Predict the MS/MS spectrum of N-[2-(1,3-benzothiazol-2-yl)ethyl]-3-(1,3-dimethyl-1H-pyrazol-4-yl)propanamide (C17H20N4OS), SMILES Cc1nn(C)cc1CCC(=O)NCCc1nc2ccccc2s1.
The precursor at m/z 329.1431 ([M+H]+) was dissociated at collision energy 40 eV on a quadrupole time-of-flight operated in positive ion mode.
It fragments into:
109.0112: 0.053
109.0764: 0.329 C6H9N2+
141.0216: 0.021
150.0379: 0.156 C8H8NS+
162.0378: 1.000 C9H8NS+
164.0347: 0.055
